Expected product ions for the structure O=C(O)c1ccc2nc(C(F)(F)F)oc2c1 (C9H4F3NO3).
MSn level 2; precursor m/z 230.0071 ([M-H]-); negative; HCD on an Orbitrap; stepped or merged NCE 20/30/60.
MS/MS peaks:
high:
186.0163 [C8H3F3NO-]
mid:
91.0184, 108.9902, 230.0062 [C9H3F3NO3-]
low:
65.0028
